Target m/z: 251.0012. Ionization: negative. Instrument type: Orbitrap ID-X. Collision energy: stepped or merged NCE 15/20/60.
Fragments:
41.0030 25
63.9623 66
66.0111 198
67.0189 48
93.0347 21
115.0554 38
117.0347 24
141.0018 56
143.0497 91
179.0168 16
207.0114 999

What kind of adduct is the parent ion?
[M-H]-
Determine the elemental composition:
C11H8O5S
Which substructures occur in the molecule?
carboxylic acid; benzene ring; furan
SMILES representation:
O=C(O)c1ccoc1S(=O)(=O)c1ccccc1
Identify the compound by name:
2-(benzenesulfonyl)furan-3-carboxylic acid
